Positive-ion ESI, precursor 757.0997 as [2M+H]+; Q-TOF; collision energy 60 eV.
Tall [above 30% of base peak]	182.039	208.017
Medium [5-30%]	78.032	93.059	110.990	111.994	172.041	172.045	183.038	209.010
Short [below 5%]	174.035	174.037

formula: C15H14N4O4S2
fragments: 208.017 C8H6N3O2S+; 182.039 C7H8N3OS+; 110.990 C5H3OS+
groups: sulfone, urea, benzene ring, thiophene
smiles: CS(=O)(=O)c1cccc(NC(=O)NCc2noc(-c3cccs3)n2)c1
